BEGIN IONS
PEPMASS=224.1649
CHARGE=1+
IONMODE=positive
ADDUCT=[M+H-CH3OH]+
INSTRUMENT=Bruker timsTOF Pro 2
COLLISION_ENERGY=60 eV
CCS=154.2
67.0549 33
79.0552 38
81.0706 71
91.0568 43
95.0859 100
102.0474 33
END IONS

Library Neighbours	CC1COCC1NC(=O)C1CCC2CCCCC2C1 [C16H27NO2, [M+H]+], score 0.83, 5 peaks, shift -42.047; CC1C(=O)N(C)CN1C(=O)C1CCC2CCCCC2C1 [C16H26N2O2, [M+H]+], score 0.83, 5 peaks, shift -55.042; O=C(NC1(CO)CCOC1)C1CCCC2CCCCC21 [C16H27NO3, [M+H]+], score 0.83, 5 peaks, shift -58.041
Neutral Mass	255.1834
Formula	C14H25NO3
Fragments	95.0859 C7H11+, 81.0706 C6H9+, 79.0552 C6H7+
Smiles	COC(C)(CO)CNC(=O)CC1CC2CCC1C2
Name	2-{bicyclo[2.2.1]heptan-2-yl}-N-(3-hydroxy-2-methoxy-2-methylpropyl)acetamide
